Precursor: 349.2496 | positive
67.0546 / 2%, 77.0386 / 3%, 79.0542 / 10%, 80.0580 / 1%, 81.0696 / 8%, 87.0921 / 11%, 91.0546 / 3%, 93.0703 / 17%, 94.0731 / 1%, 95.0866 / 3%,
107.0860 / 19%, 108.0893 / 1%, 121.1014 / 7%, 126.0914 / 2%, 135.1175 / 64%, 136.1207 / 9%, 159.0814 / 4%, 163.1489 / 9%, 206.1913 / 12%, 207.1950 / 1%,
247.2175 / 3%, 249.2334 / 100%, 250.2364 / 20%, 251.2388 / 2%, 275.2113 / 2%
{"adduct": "[M+H]+", "formula": "C20H32N2O3", "fragments": "249.2334 C16H29N2+; 206.1913 C14H24N+; 163.1489 C12H19+; 135.1175 C10H15+; 107.0860 C8H11+; 93.0703 C7H9+; 87.0921 C4H11N2+; 79.0542 C6H7+", "rdbe": "6", "smiles": "CC(C(=O)O)C(=O)N1CCN(CCC23CC4CC(CC(C4)C2)C3)CC1", "instrument": "Bruker timsTOF Pro 2", "collision_energy": "60 eV", "ccs": "190.8"}
